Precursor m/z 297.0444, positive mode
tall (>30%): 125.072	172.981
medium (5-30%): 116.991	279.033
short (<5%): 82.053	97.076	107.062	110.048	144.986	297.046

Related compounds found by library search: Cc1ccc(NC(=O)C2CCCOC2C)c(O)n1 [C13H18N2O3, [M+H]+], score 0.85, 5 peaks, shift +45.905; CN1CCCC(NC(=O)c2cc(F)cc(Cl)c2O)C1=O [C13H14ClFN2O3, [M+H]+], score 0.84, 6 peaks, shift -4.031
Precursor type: [M+H]+
Which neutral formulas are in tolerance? C10H11ClF2N2O4 (-1.4 ppm), C13H10ClFN2O3 (+2.5 ppm), C11H7ClF2N6 (-5.9 ppm), C16H9ClN2O2 (+6.3 ppm), C21H9Cl (-7.3 ppm); 69 CHNOPSFCl formulas within 10 ppm
What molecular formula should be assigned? C13H10ClFN2O3
Major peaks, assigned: 279.033 C13H9ClFN2O2+; 172.981 C7H3ClFO2+; 116.991 C5H3ClF+; 110.048 C5H6N2O+
Which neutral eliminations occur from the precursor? H2O (water) to 279.033
Give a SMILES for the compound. c1ccc(NC(=O)c2cc(F)cc(Cl)c2O)c(=O)n1C
Instrument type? Bruker timsTOF Pro 2
Energy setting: stepped 20/40/60 eV
CCS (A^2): 158.3
